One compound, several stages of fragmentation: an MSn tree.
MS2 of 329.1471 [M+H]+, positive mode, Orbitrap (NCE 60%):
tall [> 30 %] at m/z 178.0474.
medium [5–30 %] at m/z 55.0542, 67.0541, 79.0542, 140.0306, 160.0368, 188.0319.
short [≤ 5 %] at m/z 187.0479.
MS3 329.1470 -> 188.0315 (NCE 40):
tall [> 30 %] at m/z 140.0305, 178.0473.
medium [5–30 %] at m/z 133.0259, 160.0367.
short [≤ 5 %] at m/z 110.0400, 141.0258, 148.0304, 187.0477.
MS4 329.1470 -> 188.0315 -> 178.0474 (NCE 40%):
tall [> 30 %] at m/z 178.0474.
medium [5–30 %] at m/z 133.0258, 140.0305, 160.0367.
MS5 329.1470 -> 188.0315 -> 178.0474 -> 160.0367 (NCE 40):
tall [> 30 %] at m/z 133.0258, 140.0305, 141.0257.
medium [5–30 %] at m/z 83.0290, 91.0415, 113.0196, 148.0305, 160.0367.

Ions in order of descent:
C16H20F3N2O2+ -(C8H15NO)-> C8H5F3NO+
Question: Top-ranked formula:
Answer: C16H19F3N2O2
Question: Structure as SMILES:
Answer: O=C(Cc1cc(C(F)(F)F)ccn1)N1CC(C2CCOCC2)C1
